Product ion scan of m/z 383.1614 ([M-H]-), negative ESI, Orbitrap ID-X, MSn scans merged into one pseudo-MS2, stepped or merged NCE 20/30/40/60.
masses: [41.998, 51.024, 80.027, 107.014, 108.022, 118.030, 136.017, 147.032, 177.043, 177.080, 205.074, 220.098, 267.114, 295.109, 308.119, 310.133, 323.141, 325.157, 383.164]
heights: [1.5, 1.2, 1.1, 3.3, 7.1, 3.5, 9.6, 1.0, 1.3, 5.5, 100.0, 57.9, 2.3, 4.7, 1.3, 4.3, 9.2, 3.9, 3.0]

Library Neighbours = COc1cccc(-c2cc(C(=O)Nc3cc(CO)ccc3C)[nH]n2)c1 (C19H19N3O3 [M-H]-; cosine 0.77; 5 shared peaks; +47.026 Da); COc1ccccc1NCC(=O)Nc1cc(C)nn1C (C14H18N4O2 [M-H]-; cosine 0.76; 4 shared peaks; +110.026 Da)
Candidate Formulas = C21H24N2O5 (+0.4 ppm), C19H26F2N2O2S (+1.0 ppm), C14H24N8O3S (-1.4 ppm), C18H25FN2O6 (-2.6 ppm), C14H21F5N6O (-2.7 ppm); 45 CHNOPSFCl formulas within 5 ppm
Formula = C21H24N2O5
Fragments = 325.157 C19H21N2O3-; 323.141 C19H19N2O3-; 310.133 C18H18N2O3-; 295.109 C17H15N2O3-; 220.098 C12H14NO3-; 205.074 C11H11NO3-; 177.080 C10H11NO2-; 118.030 C7H4NO-
Smiles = COc1ccc(NC(=O)COc2ccc(C(=O)N3CCCC3)cc2OC)cc1
